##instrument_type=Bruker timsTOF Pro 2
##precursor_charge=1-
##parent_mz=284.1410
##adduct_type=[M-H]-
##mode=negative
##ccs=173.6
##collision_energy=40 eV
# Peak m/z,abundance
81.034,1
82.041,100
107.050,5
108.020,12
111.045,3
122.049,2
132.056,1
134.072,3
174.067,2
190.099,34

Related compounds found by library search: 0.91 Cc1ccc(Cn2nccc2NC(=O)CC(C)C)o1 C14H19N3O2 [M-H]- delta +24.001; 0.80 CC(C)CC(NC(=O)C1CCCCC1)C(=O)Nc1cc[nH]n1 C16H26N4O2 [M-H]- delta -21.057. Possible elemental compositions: C11H22F3N3S (-1.3 ppm), C16H19N3O2 (+1.9 ppm), C13H20FN3O3 (-2.1 ppm); 21 CHNOPSFCl formulas within 10 ppm. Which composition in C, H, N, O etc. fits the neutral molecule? C16H19N3O2. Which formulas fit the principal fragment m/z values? 190.099 C10H12N3O-; 108.020 C4H2N3O-; 107.050 C7H7O-; 82.041 C3H4N3-. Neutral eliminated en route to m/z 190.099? C6H6O. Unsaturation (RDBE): 9. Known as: 2-(cyclopent-2-en-1-yl)-N-{1-[(5-methylfuran-2-yl)methyl]-1H-pyrazol-5-yl}acetamide. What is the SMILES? Cc1ccc(Cn2nccc2NC(=O)CC2C=CCC2)o1.
